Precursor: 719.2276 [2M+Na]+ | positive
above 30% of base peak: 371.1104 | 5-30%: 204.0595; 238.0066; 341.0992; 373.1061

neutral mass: 348.1195
formula: C19H21FO3S
fragments: 238.0066 C9H8FNaO3S+
smiles: CC(C)c1ccc(CS(=O)Cc2cc(F)cc3c2OCOC3)cc1
instrument: Bruker timsTOF Pro 2
collision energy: 40 eV
ccs: 255.3
